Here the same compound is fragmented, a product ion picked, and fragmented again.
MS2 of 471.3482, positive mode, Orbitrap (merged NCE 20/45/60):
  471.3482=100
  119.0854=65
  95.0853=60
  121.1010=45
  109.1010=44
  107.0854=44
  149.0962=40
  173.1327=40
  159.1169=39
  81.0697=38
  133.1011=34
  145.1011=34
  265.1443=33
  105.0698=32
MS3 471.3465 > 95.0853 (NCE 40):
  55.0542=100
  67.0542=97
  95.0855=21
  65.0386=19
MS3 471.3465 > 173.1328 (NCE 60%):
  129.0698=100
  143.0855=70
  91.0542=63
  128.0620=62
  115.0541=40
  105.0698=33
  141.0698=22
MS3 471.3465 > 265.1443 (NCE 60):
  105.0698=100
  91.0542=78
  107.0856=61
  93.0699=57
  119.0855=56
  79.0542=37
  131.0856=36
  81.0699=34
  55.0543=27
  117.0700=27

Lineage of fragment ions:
C30H47O4+ -(C23H36O4)-> C7H11+
C30H47O4+ -(C17H30O4)-> C13H17+
C30H47O4+ -(C15H26)-> C15H21O4+
{"adduct": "[M+H]+", "formula": "C30H46O4", "class": "Lipids and lipid-like molecules > Prenol lipids > Triterpenoids", "smiles": "CC1CCC2(C)CCC3(C)C(=CC(=O)C4C5(C)CCC(O)C(C)(C(=O)O)C5CCC43C)C2C1C", "name": "11-Keto-beta-boswellic acid"}
